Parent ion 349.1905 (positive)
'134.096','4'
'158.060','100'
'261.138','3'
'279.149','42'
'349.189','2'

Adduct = [M+H]+
Formula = C22H24N2O2
Fragments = 279.149 C18H19N2O+; 158.060 C10H8NO+; 134.096 C9H12N+
Smiles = CCCC(=O)N(Cc1cc2ccccc2[nH]c1=O)c1ccc(C)c(C)c1
Instrument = Orbitrap ID-X
Collision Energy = 30% (normalized)
